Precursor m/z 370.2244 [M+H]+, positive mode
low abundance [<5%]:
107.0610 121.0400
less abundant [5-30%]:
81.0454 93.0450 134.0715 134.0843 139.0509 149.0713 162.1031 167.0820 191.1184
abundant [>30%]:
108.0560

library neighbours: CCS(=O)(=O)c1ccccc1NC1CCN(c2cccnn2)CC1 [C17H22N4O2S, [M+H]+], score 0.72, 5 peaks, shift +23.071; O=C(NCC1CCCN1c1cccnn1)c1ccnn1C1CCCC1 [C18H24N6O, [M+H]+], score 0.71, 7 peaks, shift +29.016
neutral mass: 369.2165
formula: C20H27N5O2
smiles: CCCN(CC)c1ccc(C(=O)OC2CCN(c3cccnn3)CC2)cn1
instrument: Bruker timsTOF Pro 2
collision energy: 60 eV
ccs: 189.2
